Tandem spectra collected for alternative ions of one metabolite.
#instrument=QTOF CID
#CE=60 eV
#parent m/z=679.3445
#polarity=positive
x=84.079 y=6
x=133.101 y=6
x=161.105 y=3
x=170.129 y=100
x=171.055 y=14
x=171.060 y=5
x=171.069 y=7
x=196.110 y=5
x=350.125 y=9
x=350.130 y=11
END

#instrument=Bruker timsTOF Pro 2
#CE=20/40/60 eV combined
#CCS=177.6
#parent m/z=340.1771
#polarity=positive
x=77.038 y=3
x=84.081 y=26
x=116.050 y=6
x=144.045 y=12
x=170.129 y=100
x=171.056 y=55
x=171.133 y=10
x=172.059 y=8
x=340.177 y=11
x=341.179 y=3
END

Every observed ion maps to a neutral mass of 339.1686 from 679.3445 as [2M+H]+, 339.1698 from 340.1771 as [M+H]+.
Formula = C18H21N5O2
Fragments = from the [M+H]+ precursor, 171.056 C10H7N2O+; 170.129 C8H16N3O+; 84.081 C5H10N+; 77.038 C6H5+
Smiles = O=C(c1c[nH]nc1-c1ccccc1)N1CCCC(N2CCNC2=O)C1
